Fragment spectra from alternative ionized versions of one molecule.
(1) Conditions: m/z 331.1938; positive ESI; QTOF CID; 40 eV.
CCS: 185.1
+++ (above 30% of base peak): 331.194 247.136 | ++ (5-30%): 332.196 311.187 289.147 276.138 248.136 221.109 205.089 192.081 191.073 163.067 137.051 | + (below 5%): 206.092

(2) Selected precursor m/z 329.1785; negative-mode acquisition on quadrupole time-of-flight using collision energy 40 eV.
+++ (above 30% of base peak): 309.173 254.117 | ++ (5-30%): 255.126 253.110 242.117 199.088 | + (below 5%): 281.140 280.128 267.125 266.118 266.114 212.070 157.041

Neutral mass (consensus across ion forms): 330.1865 from 331.1938 as [M+H]+; 330.1858 from 329.1785 as [M-H]-
1. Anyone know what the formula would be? C18H23FN4O
2. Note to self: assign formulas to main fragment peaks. from the [M-H]- precursor, 309.173 C18H21N4O-, 255.126 C14H15N4O-, 254.117 C14H14N4O-, 253.110 C14H13N4O-, 242.117 C13H14N4O-
3. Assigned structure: CCCCC(=O)Nc1cc(-c2nnc3n2CCCCC3)ccc1F
